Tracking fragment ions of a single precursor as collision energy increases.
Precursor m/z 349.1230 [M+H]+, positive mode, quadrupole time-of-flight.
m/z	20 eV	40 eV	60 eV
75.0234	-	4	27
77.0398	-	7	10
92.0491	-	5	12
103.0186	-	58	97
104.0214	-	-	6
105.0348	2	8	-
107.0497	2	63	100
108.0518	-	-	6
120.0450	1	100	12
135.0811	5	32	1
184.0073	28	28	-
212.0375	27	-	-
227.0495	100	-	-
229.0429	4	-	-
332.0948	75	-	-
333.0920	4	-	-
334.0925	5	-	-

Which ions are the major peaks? 332.0948 C17H18NO4S+, 212.0375 C9H10NO3S+, 184.0073 C7H6NO3S+, 135.0811 C9H11O+, 120.0450 C7H6NO+, 107.0497 C7H7O+, 103.0186 C7H3O+, 92.0491 C6H6N+. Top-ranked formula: C17H20N2O4S. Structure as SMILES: CCOc1ccc(CN(C)S(=O)(=O)c2ccc(C(N)=O)cc2)cc1.
